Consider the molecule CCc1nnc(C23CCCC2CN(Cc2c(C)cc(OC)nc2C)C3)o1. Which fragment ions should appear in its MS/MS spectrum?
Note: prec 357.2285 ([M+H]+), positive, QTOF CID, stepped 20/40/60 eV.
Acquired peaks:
HIGH (over 30%): [150.092]
MID (5 to 30%): [107.074, 122.098]
LOW (up to 5%): [357.229]
Collision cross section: 190.5
